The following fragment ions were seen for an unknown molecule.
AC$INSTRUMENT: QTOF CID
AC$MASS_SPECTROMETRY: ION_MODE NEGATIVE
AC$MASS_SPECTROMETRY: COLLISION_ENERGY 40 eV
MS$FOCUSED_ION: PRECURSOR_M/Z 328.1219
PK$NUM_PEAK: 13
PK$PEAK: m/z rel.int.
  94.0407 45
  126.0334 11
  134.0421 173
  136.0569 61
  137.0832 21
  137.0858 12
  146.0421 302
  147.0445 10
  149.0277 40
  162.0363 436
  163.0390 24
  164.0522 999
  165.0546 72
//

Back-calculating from [M-H]-, 328.1219 + 1.0073 yields a neutral mass of 329.1292 Da.
44 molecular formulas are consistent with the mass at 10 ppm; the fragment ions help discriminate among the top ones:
C10H24ClN5O3S +1.0 ppm, 97%
C16H16FN5O2 +1.1 ppm, 100%
C9H24N5O4PS +1.6 ppm, 98%
C11H17ClFN9 +3.7 ppm, 99%
C11H19N7O3S +6.6 ppm, 100%
Spectrum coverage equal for C16H16FN5O2 and C11H19N7O3S. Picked C16H16FN5O2, +1.1 ppm, RDBE 11.
Sub-formulas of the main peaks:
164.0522 C9H7FNO-, loss of C7H8N4O
162.0363 C9H5FNO-, loss of C7H10N4O
146.0421 C9H5FN-, loss of C7H10N4O2
136.0569 C8H7FN-, loss of C8H8N4O2
134.0421 C8H5FN-, loss of C8H10N4O2
94.0407 C4H4N3-, loss of C12H11FN2O2
Taken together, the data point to O=C1CC(C(=O)NCCNc2ncccn2)c2ccc(F)cc2N1 (C16H16FN5O2).
